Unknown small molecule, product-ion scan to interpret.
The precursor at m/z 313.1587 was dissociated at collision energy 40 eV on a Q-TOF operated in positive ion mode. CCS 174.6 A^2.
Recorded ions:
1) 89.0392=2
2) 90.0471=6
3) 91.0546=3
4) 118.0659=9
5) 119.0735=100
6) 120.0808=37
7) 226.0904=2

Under [M+H]+, neutral M equals 313.1587 - 1.0073 = 312.1514 Da.
35 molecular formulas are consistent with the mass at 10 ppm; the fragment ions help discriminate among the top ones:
C15H22ClFN4 -0.9 ppm, 99%
C13H18F2N6O +1.3 ppm, 100%
C15H24N2O3S +2.1 ppm, 100%
C16H17FN6 +5.0 ppm, 100%
C13H21FN6S -5.8 ppm, 99%
Both C15H24N2O3S and C16H17FN6 account for the product ions equally. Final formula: C15H24N2O3S (+2.1 ppm, RDBE 5).
Reading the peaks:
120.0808 C8H10N+, loss of C7H15NO3S
119.0735 C8H9N+, loss of C7H16NO3S
118.0659 C8H8N+, loss of C7H17NO3S
91.0546 C7H7+, loss of C8H18N2O3S; benzyl/tropylium
90.0471 C7H6+, loss of C8H19N2O3S
Candidate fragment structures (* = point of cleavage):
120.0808 *CNc1cccc(C*)c1
119.0735 *CNc1cccc(C*)c1
118.0659 *CNc1cccc(C*)c1
91.0546 *Cc1cccc(*)c1
Verdict: CCCNC(=O)CNc1cccc(CS(=O)(=O)C(C)C)c1 (formula C15H24N2O3S).
